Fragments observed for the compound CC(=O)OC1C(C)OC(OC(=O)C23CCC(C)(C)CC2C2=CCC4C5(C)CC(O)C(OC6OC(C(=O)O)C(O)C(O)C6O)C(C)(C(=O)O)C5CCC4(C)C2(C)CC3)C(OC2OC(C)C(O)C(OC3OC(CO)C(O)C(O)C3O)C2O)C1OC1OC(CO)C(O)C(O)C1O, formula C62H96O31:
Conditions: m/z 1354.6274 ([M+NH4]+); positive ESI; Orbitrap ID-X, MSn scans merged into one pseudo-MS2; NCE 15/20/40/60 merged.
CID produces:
189.076=100,
335.134=60,
83.049=54,
317.123=42,
111.044=29,
43.018=23,
171.065=20,
85.028=13
